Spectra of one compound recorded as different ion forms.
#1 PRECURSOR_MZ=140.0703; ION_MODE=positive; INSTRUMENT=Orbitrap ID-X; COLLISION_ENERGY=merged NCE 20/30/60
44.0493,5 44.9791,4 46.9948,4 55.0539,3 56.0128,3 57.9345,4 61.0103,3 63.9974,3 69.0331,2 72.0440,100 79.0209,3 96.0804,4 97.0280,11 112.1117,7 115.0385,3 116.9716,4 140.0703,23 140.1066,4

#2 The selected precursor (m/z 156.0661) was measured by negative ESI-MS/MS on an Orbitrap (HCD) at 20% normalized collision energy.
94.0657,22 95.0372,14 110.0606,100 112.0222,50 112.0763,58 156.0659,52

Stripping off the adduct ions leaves 157.0736 from 140.0703 as [M+H-H2O]+, 157.0734 from 156.0661 as [M-H]-.
FORMULA: C7H11NO3
FRAGMENTS: from the [M+H-H2O]+ precursor, 97.0280 C5H5O2+; 96.0804 C6H10N+; 72.0440 C3H6NO+; 55.0539 C4H7+; 44.0493 C2H6N+
SMILES: CN(C)C(=O)C1(C(=O)O)CC1
NAME: 1-(dimethylcarbamoyl)cyclopropane-1-carboxylic acid
